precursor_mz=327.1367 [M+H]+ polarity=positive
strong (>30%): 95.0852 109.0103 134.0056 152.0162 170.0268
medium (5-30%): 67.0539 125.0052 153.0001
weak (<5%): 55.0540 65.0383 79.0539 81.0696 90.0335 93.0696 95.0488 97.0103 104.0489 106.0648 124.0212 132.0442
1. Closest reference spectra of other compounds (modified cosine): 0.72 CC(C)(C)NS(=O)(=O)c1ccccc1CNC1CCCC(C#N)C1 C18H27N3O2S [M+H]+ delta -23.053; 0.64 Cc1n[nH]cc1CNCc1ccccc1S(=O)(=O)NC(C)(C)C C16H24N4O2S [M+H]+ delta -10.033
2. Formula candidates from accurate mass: C14H24ClFO5 (-0.6 ppm), C15H22N2O4S (-1.9 ppm), C15H19F5O2 (-3.4 ppm), C21H17F3 (+3.6 ppm), C11H15F5N6 (+4.9 ppm); 27 CHNOPSFCl formulas within 5 ppm
3. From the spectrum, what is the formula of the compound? C15H22N2O4S
4. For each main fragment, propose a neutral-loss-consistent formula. 170.0268 C7H8NO2S+, 153.0001 C7H5O2S+, 152.0162 C7H6NOS+, 125.0052 C6H5OS+, 109.0103 C6H5S+, 97.0103 C5H5S+, 95.0852 C7H11+, 67.0539 C5H7+
5. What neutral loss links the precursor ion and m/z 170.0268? C8H15NO2
6. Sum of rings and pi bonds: 6
7. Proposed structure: O=C(NCc1ccccc1S(N)(=O)=O)C(O)C1CCCCC1
8. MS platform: Orbitrap ID-X
9. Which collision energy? NCE 60
